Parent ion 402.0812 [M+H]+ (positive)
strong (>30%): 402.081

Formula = C19H20BrN3O2
Smiles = COc1ccc(Nc2cc(C)nc3c(C)cc(Br)c(N)c23)cc1OC
Instrument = Orbitrap ID-X
Collision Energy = NCE 20
